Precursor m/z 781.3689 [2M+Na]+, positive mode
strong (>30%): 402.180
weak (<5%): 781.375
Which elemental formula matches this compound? C22H25N3O3
MS2 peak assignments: 402.180 C22H25N3NaO3+
Which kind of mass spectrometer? Bruker timsTOF Pro 2
Energy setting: 20/40/60 eV combined
CCS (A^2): 275.6
